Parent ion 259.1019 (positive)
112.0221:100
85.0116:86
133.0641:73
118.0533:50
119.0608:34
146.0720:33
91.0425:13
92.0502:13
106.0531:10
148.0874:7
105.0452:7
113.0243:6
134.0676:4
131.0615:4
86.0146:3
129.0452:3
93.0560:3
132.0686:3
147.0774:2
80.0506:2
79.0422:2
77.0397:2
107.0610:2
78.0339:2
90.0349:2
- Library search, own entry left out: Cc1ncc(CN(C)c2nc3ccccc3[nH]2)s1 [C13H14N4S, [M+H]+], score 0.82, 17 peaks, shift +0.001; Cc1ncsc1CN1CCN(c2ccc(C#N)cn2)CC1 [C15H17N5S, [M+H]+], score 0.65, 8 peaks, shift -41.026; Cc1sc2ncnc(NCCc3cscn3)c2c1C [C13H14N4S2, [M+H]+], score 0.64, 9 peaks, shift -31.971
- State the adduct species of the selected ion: [M+H]+
- Neutral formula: C13H14N4S
- Fragment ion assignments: 133.0641 C7H7N3+; 118.0533 C7H6N2+; 112.0221 C5H6NS+
- What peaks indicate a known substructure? 77.0397 = phenyl
- SMILES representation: Cc1ncsc1CN(C)c1nc2ccccc2[nH]1
- MS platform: Bruker timsTOF Pro 2
- CE: 60 eV
- Collision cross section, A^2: 157.1
